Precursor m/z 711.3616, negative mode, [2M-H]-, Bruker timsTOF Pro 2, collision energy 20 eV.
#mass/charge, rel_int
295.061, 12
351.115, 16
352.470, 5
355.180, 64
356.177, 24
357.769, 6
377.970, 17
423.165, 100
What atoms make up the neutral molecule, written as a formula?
C19H24N4O3
